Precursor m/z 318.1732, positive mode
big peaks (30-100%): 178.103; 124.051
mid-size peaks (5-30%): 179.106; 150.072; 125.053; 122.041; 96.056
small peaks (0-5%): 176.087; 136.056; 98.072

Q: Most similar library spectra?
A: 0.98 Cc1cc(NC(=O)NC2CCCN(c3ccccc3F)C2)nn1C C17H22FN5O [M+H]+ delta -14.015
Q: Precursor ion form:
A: [M+H]+
Q: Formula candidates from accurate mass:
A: C13H21F2N5O2 (-1.3 ppm), C16H20FN5O (+2.3 ppm), C14H25FN3O2P (-2.9 ppm), C11H20F5N5 (+6.4 ppm), C10H25ClFN5O3 (+9.2 ppm); 23 CHNOPSFCl formulas within 10 ppm
Q: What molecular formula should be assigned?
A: C16H20FN5O
Q: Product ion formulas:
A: 178.103 C11H13FN+; 150.072 C9H9FN+; 124.051 C5H6N3O+
Q: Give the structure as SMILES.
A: Cn1ccc(NC(=O)NC2CCCN(c3ccccc3F)C2)n1
Q: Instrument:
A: Bruker timsTOF Pro 2
Q: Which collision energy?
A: 40 eV
Q: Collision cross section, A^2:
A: 173.5
